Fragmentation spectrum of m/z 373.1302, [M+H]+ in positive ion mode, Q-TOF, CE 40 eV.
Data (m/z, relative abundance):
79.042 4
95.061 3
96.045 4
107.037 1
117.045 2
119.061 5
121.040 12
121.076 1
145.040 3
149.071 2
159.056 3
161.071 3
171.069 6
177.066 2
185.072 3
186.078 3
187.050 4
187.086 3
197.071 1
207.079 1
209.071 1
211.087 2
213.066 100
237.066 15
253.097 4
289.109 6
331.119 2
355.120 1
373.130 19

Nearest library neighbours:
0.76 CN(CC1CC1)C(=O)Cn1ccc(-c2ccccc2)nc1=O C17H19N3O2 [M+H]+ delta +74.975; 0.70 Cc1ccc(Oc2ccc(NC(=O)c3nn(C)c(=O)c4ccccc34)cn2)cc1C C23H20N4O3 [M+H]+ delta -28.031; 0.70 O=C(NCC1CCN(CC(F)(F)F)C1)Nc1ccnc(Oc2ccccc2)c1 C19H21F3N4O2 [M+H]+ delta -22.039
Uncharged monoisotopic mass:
372.1222
What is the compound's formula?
C21H16N4O3
Exercise: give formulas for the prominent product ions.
213.066 C12H9N2O2+, 187.050 C10H7N2O2+, 161.071 C9H9N2O+, 145.040 C8H5N2O+, 119.061 C7H7N2+, 96.045 C5H6NO+, 79.042 C5H5N+
2D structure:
Cc1onc(-c2ccncc2)c1C(=O)Nc1ccc(Oc2ccncc2)cc1
